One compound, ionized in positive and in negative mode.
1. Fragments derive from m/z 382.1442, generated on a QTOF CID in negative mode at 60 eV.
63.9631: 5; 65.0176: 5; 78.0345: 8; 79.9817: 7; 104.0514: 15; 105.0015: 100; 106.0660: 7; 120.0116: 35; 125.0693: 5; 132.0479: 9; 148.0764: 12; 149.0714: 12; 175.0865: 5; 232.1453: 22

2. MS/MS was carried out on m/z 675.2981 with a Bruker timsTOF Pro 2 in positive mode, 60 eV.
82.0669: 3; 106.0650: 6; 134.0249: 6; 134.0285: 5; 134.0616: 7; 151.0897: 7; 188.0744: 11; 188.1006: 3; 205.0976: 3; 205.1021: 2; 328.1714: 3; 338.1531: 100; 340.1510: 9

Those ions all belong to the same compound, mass 337.1460 from 382.1442 as [M+HCOO]-, 337.1454 from 675.2981 as [2M+H]+.
formula: C16H23N3O3S
fragments: from the [2M+H]+ precursor, 338.1531 C16H24N3O3S+; 188.0744 C8H14NO2S+; 134.0616 C8H8NO+; 134.0285 C4H8NO2S+; 106.0650 C7H8N+
smiles: O=C(CCc1ccncc1)NC1CCN(S(=O)(=O)C2CC2)CC1
